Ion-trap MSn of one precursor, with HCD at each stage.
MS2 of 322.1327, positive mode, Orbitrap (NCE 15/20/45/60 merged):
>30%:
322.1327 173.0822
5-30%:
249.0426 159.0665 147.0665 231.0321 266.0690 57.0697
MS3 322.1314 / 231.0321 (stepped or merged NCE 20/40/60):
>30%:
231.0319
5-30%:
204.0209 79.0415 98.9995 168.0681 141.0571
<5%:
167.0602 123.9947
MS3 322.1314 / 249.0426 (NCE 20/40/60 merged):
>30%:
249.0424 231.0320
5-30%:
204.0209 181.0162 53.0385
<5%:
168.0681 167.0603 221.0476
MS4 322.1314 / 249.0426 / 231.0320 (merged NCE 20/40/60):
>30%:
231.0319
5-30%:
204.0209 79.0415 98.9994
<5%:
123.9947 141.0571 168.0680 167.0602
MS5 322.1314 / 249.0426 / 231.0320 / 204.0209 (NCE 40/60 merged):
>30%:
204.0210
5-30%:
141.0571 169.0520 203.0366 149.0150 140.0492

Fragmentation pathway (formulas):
C14H20N5O2S+, minus C4H11N gives C10H9N4O2S+, minus H2O gives C10H7N4OS+
Adduct: [M+H]+
Formula: C14H19N5O2S
Smiles: CN(CC1CN(c2ccc3nccn3n2)C1)S(=O)(=O)C1CC1
